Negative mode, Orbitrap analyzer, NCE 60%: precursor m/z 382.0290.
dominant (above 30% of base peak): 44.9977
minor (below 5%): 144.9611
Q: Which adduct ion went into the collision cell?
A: [M+HCOO]-
Q: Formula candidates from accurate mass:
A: C13H17Cl2NO3S (+0.5 ppm), C11H10ClF6NO2 (+1.1 ppm), C15H10F2NO4P (-2.2 ppm), C10H15Cl2F2NO5 (+3.7 ppm); 54 CHNOPSFCl formulas within 5 ppm
Q: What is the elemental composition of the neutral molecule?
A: C13H17Cl2NO3S
Q: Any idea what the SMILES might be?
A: CC(C)(C)NC(=O)CCS(=O)(=O)c1cc(Cl)ccc1Cl
